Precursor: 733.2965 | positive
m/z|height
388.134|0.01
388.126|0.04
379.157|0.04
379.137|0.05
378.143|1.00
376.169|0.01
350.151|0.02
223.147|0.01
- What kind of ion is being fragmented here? [2M+Na]+
- Formula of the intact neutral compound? C19H21N3O4
- Deduce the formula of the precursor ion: C38H42N6NaO8+
- Which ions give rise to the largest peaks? 378.143 C19H21N3NaO4+
- Structure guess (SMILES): COCC1(C(N)=O)CCCN1C(=O)c1ccc(Oc2ccccc2)nc1
- Which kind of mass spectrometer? Bruker timsTOF Pro 2
- Collision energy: 20/40/60 eV combined
- Collision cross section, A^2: 266.6
